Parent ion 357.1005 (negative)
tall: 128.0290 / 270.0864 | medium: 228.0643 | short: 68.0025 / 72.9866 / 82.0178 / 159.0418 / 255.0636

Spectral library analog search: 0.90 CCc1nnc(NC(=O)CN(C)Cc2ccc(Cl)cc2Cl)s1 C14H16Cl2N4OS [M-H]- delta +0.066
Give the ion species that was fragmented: [M-H]-
How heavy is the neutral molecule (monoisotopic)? 358.1075
From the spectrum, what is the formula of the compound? C15H17F3N4OS
How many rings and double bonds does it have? 8
Putative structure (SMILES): O=C(CN(C)Cc1ccc(C(F)(F)F)cc1)Nc1nnc(CC)s1
Which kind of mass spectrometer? Bruker timsTOF Pro 2
Collision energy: 40 eV
Collision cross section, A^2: 186.6
